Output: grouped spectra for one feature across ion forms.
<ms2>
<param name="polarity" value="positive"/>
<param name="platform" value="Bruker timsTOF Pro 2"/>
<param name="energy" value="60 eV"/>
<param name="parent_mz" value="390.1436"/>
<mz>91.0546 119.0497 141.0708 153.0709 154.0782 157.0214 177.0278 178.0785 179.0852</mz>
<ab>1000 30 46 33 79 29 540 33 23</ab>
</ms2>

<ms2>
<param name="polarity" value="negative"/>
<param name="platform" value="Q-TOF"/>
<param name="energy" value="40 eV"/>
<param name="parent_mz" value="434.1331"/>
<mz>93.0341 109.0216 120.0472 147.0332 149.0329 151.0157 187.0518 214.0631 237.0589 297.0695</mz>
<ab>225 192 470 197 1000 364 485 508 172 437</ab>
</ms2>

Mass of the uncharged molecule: 389.1363 from 390.1436 as [M+H]+, 389.1349 from 434.1331 as [M+HCOO]-.
{"formula": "C20H18F3N3O2", "fragments": "from the [M+H]+ precursor, 177.0278 C6H4F3N2O+; 91.0546 C7H7+", "smiles": "O=C(NCc1ccccc1OCc1ccccc1)c1cnn(CC(F)(F)F)c1", "name": "N-{[2-(benzyloxy)phenyl]methyl}-1-(2,2,2-trifluoroethyl)-1H-pyrazole-4-carboxamide"}
